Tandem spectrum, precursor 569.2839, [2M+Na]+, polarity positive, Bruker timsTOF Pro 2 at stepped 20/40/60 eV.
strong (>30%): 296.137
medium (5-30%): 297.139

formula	C15H19N3O2
fragments	296.137 C15H19N3NaO2+
